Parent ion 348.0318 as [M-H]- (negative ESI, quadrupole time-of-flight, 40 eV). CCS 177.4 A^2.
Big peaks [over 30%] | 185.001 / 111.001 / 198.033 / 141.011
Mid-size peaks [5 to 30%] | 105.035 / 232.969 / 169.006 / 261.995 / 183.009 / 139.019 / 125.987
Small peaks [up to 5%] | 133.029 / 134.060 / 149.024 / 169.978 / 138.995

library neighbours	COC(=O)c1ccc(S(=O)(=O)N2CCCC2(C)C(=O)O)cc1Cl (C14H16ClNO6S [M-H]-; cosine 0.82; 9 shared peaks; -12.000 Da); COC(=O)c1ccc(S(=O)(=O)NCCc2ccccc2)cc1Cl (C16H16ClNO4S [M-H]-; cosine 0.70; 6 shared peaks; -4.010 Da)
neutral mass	349.0387
formula	C13H16ClNO6S
fragments	232.969 C8H6ClO4S-; 169.006 C8H6ClO2-; 141.011 C7H6ClO-; 111.001 C6H4Cl-; 105.035 C7H5O-
groups	carboxylic acid, ester, methoxy, sulfonamide, benzene ring, aryl chloride
smiles	CCC(C(=O)O)N(C)S(=O)(=O)c1ccc(C(=O)OC)c(Cl)c1
